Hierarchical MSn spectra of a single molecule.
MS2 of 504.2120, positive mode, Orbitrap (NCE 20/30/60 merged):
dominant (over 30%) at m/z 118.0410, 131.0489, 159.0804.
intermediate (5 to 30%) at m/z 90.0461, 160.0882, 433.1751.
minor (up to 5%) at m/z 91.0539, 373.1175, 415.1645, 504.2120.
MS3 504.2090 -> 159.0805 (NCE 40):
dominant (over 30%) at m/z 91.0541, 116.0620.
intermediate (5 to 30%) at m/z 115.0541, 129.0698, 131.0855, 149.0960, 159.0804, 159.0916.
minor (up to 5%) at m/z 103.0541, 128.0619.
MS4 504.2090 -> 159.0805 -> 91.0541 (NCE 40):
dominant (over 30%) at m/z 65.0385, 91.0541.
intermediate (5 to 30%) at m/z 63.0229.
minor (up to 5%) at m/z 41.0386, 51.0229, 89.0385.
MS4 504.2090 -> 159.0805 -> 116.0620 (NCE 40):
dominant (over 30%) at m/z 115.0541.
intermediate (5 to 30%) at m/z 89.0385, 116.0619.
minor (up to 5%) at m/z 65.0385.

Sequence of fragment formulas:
C26H29F3N3O4+ -(C15H18F3N3O3)-> C11H11O+ -(C4H4O)-> C7H7+
C26H29F3N3O4+ -(C15H18F3N3O3)-> C11H11O+ -(C2H3O)-> C9H8+
{"adduct": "[M+H]+", "formula": "C26H28F3N3O4", "smiles": "Cc1cc(OC(CCC)c2ccc(C(=O)NCCC(=O)O)cc2)cc(C)c1-n1cc(C(F)(F)F)cn1", "name": "glucagon receptor antagonists-4"}
